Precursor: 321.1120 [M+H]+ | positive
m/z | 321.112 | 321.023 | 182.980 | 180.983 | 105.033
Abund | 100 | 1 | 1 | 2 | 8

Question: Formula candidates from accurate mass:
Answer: C20H16O4 (-0.4 ppm), C12H20N2O6S (+1.6 ppm), C10H18Cl2N8 (+4.9 ppm); 35 CHNOPSFCl formulas within 5 ppm
Question: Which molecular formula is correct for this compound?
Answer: C20H16O4
Question: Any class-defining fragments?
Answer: 105.033 = benzoyl
Question: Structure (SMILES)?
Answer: O=C(Oc1ccc2c3c(c(=O)oc2c1)CCCC3)c1ccccc1
Question: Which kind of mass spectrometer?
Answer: Orbitrap ID-X
Question: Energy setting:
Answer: 20% (normalized)
